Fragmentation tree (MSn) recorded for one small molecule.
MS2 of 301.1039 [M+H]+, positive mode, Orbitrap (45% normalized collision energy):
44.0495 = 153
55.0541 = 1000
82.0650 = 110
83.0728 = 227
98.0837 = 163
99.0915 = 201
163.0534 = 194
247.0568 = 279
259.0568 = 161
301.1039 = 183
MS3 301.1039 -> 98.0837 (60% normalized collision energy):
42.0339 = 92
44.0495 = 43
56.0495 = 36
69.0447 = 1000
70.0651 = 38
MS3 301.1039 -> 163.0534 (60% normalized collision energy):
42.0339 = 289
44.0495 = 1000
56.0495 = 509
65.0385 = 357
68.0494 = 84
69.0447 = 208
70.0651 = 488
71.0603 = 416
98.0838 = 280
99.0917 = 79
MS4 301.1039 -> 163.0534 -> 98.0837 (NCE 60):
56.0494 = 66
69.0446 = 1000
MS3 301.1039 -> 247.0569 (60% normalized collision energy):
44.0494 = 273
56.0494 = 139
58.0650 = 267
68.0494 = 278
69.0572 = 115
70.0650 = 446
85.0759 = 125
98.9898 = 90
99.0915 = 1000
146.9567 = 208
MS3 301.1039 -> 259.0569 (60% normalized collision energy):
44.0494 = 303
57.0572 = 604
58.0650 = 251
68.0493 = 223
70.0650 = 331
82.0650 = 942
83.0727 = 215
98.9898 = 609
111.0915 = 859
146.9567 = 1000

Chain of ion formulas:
C13H21N2O2S2+ -(C8H11O2S2)-> C5H10N2+
C13H21N2O2S2+ -(C8H10S)-> C5H11N2O2S+ -(HO2S)-> C5H10N2+
C13H21N2O2S2+ -(C4H6)-> C9H15N2O2S2+
C13H21N2O2S2+ -(C3H6)-> C10H15N2O2S2+
FORMULA	C13H20N2O2S2
SMILES	O=S(=O)(c1cccs1)N1CCCN(C2CCC2)CC1
